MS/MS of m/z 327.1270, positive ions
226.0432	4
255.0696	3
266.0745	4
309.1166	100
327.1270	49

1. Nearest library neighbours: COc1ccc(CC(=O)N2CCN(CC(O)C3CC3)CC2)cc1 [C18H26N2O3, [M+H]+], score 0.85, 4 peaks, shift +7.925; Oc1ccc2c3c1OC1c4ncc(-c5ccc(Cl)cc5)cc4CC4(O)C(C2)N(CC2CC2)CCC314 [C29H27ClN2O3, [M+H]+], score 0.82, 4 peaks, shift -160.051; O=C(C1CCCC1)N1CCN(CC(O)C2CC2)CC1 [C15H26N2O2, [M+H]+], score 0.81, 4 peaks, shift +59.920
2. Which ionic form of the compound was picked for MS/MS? [M+H]+
3. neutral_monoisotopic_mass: 326.1197
4. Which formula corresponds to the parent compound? C16H20ClFN2O2
5. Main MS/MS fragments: 309.1166 C16H19ClFN2O+, 266.0745 C14H14ClFNO+, 226.0432 C11H10ClFNO+
6. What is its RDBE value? 7
7. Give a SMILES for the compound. O=C(c1c(F)cccc1Cl)N1CCN(CC(O)C2CC2)CC1
8. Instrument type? Orbitrap ID-X
9. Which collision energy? 20% (normalized)
